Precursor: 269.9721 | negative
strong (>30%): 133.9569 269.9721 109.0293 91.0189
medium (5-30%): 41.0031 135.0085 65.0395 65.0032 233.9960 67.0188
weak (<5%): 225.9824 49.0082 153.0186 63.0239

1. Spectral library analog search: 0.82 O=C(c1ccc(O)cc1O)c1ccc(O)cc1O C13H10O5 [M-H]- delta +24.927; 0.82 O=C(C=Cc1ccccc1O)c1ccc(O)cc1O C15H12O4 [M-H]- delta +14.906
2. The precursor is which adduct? [M-H]-
3. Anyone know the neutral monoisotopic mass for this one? 270.9803
4. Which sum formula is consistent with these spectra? C11H7Cl2NO3
5. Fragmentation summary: 133.9569 C4H2Cl2N-, 109.0293 C6H5O2-, 91.0189 C6H3O-
6. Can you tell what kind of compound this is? Organooxygen compounds
7. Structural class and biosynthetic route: Alkaloids / Proline alkaloids
8. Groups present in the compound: ketone; phenol; benzene ring; aryl chloride
9. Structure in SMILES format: O=C(c1cc(Cl)c(Cl)[nH]1)c1c(O)cccc1O
10. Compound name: Pyoluteorin
11. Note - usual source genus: Pseudomonas
12. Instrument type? Orbitrap ID-X, MSn scans merged into one pseudo-MS2
13. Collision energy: merged NCE 20/30/40/45/60
